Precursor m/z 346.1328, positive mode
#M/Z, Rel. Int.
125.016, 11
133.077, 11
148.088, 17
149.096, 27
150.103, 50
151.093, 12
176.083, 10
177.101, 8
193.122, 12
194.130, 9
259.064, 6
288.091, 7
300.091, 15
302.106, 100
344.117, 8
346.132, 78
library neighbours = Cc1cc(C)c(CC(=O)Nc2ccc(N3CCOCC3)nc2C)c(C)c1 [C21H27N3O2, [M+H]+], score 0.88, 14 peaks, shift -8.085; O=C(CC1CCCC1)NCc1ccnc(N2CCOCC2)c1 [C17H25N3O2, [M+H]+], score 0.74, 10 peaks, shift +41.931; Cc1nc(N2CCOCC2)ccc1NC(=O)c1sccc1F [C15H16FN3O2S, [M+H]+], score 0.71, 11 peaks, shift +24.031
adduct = [M+H]+
formula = C18H20ClN3O2
precursor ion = C18H21ClN3O2+
rdbe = 10
smiles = Cc1nc(N2CCOCC2)ccc1NC(=O)Cc1ccccc1Cl
instrument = Bruker timsTOF Pro 2
collision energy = 40 eV
ccs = 186.6
